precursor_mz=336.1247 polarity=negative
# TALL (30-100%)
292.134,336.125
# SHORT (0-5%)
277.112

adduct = [M-H]-
neutral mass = 337.1314
formula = C20H19NO4
name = 4-({6'-methoxy-2',3'-dihydro-1'H-spiro[cyclopropane-1,4'-isoquinolin]-2'-yl}carbonyl)benzoic acid
smiles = COc1ccc2c(c1)C1(CC1)CN(C(=O)c1ccc(C(=O)O)cc1)C2
instrument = Bruker timsTOF Pro 2
collision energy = 20 eV
ccs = 196.0
